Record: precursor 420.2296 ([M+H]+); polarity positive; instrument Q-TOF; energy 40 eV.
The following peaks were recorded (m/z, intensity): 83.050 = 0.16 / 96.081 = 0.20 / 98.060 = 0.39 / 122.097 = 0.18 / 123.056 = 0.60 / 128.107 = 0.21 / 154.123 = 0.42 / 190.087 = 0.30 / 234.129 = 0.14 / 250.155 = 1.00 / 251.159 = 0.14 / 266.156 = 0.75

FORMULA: C22H30FN3O4
SMILES: C1CC(OC)(c2nc(C3CCOCC3)no2)CCN1CCCOc1ccc(F)cc1
NAME: 1-[3-(4-fluorophenoxy)propyl]-4-methoxy-4-[3-(oxan-4-yl)-1,2,4-oxadiazol-5-yl]piperidine
